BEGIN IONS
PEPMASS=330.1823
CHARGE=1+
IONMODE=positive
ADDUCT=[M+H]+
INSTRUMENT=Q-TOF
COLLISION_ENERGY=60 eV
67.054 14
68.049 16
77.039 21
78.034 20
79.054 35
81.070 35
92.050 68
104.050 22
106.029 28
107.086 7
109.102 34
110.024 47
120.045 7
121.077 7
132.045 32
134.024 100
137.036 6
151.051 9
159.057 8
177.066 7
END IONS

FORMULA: C18H23N3O3
RDBE: 9
SMILES: NC(=O)c1ncoc1C1C2CC1N(C(=O)C1CCC3(CC1)CC3)C2
NAME: 5-(2-{spiro[2.5]octane-6-carbonyl}-2-azabicyclo[2.1.1]hexan-5-yl)-1,3-oxazole-4-carboxamide
